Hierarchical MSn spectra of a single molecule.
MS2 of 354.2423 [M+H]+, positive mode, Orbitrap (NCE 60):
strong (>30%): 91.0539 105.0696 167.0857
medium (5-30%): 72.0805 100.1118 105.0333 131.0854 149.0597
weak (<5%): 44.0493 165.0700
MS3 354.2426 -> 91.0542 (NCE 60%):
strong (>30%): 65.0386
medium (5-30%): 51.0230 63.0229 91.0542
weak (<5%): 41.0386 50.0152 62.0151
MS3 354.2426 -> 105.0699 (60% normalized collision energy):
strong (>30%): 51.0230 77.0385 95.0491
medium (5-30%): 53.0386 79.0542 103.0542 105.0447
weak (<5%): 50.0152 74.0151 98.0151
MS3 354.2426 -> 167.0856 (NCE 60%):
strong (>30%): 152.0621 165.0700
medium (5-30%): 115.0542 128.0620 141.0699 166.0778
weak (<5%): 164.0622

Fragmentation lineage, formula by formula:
C23H32NO2+ -(C10H21NO2)-> C13H11+
Formula: C23H31NO2. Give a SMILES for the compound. CCCC(C(=O)OCCN(CC)CC)(c1ccccc1)c1ccccc1. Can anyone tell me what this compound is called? proadifen.
